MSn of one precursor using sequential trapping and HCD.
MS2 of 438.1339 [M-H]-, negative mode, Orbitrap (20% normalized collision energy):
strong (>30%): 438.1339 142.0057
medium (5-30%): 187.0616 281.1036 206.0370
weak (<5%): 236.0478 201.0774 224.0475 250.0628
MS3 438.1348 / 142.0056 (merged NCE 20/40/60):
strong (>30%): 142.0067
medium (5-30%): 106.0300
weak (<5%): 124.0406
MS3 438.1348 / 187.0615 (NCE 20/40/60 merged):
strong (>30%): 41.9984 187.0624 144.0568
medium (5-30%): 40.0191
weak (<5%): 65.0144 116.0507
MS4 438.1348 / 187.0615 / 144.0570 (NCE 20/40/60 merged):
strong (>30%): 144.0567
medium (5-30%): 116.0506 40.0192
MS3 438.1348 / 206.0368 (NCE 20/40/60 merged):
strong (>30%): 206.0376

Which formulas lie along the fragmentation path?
C22H21ClN5O3-, minus C16H16N4O2 gives C6H5ClNO-
C22H21ClN5O3-, minus C13H14ClNO2 gives C9H7N4O-, minus CHNO gives C8H6N3-
1. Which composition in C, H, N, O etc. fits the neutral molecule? C22H22ClN5O3
2. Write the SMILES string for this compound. COc1ccc(Cl)cc1NC(=O)C1CCCN(C(=O)c2cc(-c3ccccn3)n[nH]2)C1
3. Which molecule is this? N-(5-CHLORO-2-METHOXYPHENYL)-1-[5-(PYRIDIN-2-YL)-1H-PYRAZOLE-3-CARBONYL]PIPERIDINE-3-CARBOXAMIDE
